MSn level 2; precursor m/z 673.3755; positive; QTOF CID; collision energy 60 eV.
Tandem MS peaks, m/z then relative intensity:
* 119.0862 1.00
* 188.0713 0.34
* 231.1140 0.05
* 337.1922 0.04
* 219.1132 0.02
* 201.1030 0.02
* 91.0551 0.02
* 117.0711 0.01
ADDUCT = [2M+H]+
NEUTRAL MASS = 336.1838
FORMULA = C21H24N2O2
PRECURSOR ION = C42H49N4O4+
FRAGMENTS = 231.1140 C13H15N2O2+; 188.0713 C11H10NO2+; 119.0862 C9H11+
DIAGNOSTIC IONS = 91.0551 = benzyl/tropylium
SMILES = Cc1cccc(C)c1CN(C)C(=O)c1cccc(NC(=O)C2CC2)c1
